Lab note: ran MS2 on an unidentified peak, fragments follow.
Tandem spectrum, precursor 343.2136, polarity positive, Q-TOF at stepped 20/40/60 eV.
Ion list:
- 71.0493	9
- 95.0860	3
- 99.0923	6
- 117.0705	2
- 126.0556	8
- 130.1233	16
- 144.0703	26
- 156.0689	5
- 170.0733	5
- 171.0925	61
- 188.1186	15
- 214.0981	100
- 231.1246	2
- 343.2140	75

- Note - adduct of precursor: [M+H]+
- What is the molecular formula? C19H26N4O2
- Give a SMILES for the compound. CC(CC1CCCO1)NC(=O)NC(C)c1cccc(-n2ccnc2)c1
